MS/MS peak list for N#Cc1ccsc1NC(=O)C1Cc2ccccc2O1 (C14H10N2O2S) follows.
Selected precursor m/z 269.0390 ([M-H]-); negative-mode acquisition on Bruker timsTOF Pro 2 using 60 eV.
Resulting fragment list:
| m/z | rel. int. |
|---|---|
| 89.0141 | 57 |
| 91.0548 | 3 |
| 93.0336 | 12 |
| 95.9909 | 17 |
| 117.0346 | 44 |
| 119.0504 | 100 |
| 121.9952 | 12 |
